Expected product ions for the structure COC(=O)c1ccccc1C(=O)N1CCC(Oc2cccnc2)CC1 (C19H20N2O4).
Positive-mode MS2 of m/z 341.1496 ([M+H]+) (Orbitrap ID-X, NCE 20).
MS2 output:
mz <- c(341.1491, 309.1233, 258.0759, 246.1125, 214.0862, 163.0388, 96.0442)
intensity <- c(0.15, 0.21, 0.02, 0.04, 0.03, 1.00, 0.08)
annotation <- c("C19H21N2O4+", "C18H17N2O3+", NA, "C14H16NO3+", "C13H12NO2+", "C9H7O3+", "C5H6NO+")
